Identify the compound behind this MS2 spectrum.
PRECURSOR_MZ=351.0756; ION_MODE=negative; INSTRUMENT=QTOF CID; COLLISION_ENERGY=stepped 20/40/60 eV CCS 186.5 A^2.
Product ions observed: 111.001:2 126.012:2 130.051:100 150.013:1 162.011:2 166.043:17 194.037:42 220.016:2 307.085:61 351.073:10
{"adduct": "[M-H]-", "precursor_ion": "C16H16ClN2O5-", "neutral_losses": "CO2 (carbon dioxide) to 307.085", "formula": "C16H17ClN2O5", "rdbe": "9", "groups": "carboxylic acid, amide, lactam, benzene ring, morpholine, aryl chloride", "smiles": "c1cc(N2CCC(C(=O)N3CCOCC3C(=O)O)C2=O)ccc1Cl", "name": "4-[1-(4-chlorophenyl)-2-oxopyrrolidine-3-carbonyl]morpholine-3-carboxylic acid"}
